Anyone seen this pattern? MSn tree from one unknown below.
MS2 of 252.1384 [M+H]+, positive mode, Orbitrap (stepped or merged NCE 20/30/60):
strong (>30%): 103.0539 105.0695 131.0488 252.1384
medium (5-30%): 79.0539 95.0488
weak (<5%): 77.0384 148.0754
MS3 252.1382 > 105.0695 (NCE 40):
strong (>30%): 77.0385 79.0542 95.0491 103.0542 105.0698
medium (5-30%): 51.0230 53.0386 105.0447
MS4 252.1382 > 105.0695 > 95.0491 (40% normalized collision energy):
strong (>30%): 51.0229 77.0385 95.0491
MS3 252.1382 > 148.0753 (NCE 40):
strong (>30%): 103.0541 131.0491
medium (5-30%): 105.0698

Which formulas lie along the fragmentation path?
C17H18NO+ -(C9H9NO)-> C8H9+
C17H18NO+ -(C8H8)-> C9H10NO+
Q: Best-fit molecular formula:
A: C17H17NO
Q: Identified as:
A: N-Phenethylcinnamamide
Q: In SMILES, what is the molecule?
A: O=C(C=Cc1ccccc1)NCCc1ccccc1
Q: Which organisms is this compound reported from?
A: Acmella radicans, Spilanthes radicans, Clausena lansium and others
